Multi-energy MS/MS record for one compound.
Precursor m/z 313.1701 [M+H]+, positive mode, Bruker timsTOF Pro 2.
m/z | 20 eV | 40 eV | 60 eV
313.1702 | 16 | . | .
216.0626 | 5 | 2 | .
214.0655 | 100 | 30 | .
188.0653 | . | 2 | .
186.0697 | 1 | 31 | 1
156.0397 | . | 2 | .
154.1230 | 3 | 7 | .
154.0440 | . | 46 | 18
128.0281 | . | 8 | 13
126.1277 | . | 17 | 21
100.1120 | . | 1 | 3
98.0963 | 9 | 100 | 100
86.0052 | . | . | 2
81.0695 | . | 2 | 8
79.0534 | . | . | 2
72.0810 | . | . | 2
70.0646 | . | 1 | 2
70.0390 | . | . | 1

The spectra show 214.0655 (C8H12N3O2S+) as the strongest signal at low energy, with 98.0963 (C6H12N+) taking its place at high energy.
{"fragments": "214.0655 C8H12N3O2S+, 186.0697 C7H12N3OS+, 154.0440 C6H8N3S+, 128.0281 C4H6N3S+, 126.1277 C8H16N+, 98.0963 C6H12N+", "formula": "C14H24N4O2S", "smiles": "COCCn1cnnc1SC(C)C(=O)N1CCCCCC1"}
